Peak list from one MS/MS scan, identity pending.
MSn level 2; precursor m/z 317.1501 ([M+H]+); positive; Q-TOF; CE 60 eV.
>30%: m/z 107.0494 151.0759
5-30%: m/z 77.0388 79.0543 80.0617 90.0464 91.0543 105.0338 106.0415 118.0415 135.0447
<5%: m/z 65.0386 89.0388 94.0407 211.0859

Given [M+H]+, one obtains M = 317.1501 - 1.0073 = 316.1428 Da.
46 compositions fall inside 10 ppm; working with C17H20N2O4 (+1.6 ppm; RDBE 9).
With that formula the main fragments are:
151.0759 C9H11O2+, loss of C8H10N2O2
135.0447 C8H7O2+, loss of C9H14N2O2
107.0494 C7H7O+, loss of C10H14N2O3; hydroxybenzyl
106.0415 C7H6O+, loss of C10H15N2O3
91.0543 C7H7+, loss of C10H14N2O4; benzyl/tropylium
90.0464 C7H6+, loss of C10H15N2O4
79.0543 C6H7+, loss of C11H14N2O4
Here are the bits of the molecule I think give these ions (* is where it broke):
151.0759 *Cc1ccc(OC)c(OC)c1
135.0447 *c1ccc(OC)c(OC)c1
Solution: ethyl 5-{[(3,4-dimethoxyphenyl)methyl]amino}pyridine-2-carboxylate (C17H20N2O4), SMILES CCOC(=O)c1ccc(NCc2ccc(OC)c(OC)c2)cn1.
